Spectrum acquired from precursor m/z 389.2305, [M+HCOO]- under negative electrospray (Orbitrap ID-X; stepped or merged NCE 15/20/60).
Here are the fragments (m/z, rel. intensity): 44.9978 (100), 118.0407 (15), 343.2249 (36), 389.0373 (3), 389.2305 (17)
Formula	C18H28N6O
Groups	secondary amine, urea, pyridine, piperidine
Smiles	CC(NC(=O)NC1CC(C)(C)NC(C)(C)C1)c1nnc2ccccn12
